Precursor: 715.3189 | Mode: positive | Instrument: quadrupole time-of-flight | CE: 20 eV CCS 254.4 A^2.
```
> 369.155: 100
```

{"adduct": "[2M+Na]+", "neutral_mass": "346.1641", "formula": "C17H22N4O4"}
